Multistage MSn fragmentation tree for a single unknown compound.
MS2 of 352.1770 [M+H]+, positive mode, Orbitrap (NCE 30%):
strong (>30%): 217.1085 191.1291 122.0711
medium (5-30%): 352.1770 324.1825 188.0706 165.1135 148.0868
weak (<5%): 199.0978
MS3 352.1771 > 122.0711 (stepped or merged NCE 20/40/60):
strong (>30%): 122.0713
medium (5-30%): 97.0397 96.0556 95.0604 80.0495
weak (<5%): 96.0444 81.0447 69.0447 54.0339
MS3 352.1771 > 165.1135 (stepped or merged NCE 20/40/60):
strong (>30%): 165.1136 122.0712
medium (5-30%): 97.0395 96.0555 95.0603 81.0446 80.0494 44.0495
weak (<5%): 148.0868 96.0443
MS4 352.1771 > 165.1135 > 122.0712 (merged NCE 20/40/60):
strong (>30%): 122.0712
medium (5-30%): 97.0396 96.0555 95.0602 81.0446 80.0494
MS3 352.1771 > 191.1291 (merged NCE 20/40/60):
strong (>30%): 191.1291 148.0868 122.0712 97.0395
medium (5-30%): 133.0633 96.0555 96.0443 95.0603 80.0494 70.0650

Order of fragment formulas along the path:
C19H22N5O2+ -(C13H14N2O2)-> C6H8N3+
C19H22N5O2+ -(C11H9NO2)-> C8H13N4+ -(C2H5N)-> C6H8N3+
C19H22N5O2+ -(C9H7NO2)-> C10H15N4+
Q: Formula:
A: C19H21N5O2
Q: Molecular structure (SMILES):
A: Cc1cccc(N2C(=O)CC(N3CCN(c4ncccn4)CC3)C2=O)c1
